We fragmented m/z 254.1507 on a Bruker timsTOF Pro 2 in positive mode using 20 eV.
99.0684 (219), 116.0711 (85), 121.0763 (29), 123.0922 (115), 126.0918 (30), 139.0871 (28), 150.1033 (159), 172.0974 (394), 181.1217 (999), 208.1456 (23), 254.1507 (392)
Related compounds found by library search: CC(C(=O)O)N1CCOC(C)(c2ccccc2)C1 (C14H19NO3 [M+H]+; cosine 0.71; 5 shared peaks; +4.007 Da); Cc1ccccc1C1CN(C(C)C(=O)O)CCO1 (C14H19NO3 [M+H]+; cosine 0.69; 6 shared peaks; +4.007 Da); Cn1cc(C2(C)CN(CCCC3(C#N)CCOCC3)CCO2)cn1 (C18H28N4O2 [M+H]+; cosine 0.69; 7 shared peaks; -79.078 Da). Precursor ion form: [M+H]+. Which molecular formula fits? C12H19N3O3. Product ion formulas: 172.0974 C8H14NO3+, 150.1033 C8H12N3+, 126.0918 C7H12NO+, 123.0922 C7H11N2+, 116.0711 C5H10NO2+, 99.0684 C5H9NO+. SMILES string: C(=O)(O)C(C)N1CCOC(C)(c2cnn(C)c2)C1.
